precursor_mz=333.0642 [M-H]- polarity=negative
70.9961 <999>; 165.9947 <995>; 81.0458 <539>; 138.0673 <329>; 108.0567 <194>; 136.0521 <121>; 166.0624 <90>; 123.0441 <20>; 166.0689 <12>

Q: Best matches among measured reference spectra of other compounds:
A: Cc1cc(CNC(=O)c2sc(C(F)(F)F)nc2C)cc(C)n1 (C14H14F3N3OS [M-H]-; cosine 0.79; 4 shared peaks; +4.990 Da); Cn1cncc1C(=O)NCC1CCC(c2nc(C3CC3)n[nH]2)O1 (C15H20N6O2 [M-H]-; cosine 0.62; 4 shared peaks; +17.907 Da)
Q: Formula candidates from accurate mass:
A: C12H13F3N4O2S (+1.0 ppm), C15H15FN4S2 (-2.2 ppm), C16H21Cl2FS (-3.1 ppm), C8H20FN4O3PS2 (+4.9 ppm); 99 CHNOPSFCl formulas within 10 ppm
Q: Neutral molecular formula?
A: C12H13F3N4O2S
Q: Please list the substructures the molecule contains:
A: amide, alcohol, pyrazole, thiazole, trifluoromethyl
Q: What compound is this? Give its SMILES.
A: Cc1nc(C(F)(F)F)sc1C(=O)NC(CO)c1ccnn1C
Q: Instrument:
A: Bruker timsTOF Pro 2
Q: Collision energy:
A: 40 eV
Q: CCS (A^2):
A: 169.6
